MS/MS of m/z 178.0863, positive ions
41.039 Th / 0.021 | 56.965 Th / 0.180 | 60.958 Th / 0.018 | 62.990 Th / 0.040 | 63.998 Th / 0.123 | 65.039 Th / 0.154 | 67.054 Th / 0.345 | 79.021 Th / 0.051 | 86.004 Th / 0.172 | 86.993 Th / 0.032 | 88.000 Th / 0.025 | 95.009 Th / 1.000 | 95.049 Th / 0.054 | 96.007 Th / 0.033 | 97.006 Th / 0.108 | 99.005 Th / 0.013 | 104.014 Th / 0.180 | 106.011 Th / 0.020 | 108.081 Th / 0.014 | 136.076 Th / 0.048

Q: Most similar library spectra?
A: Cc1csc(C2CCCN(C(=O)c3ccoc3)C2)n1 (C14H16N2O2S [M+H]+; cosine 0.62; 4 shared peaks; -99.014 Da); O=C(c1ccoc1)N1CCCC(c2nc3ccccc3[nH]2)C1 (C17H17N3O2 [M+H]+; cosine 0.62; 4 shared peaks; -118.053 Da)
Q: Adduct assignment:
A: [M+H-H2O]+
Q: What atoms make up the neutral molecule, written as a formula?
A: C10H13NO3
Q: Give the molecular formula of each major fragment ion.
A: 136.076 C8H10NO+; 95.049 C6H7O+; 67.054 C5H7+; 65.039 C5H5+
Q: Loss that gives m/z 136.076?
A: C2H2O
Q: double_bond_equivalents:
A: 5
Q: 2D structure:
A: Cc1nc2c(o1)CCCC2CC(=O)O
Q: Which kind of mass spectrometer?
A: Orbitrap ID-X
Q: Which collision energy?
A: NCE 60
